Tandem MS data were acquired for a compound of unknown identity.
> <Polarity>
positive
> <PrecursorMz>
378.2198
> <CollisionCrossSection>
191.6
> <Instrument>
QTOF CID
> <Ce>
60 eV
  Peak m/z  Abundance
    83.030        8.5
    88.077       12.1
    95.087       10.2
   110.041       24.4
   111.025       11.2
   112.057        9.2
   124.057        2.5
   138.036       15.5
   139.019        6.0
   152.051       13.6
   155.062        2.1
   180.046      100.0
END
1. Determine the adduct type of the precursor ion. [M+H]+
2. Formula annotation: C20H28FN3O3
3. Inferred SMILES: CC(=O)Nc1ccc(F)c(C(=O)NCC2(N3CCOCC3)CCCCC2)c1
4. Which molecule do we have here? 5-acetamido-2-fluoro-N-{[1-(morpholin-4-yl)cyclohexyl]methyl}benzamide
